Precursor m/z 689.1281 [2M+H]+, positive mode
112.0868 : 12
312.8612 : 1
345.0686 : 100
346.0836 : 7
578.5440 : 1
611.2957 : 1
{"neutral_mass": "344.0607", "formula": "C14H15Cl2FN4O", "fragments": "112.0868 C5H10N3+", "smiles": "CC(NC(=O)N(C)Cc1cc[nH]n1)c1cc(F)c(Cl)cc1Cl", "instrument": "Bruker timsTOF Pro 2", "collision_energy": "20 eV", "ccs": "233.9"}
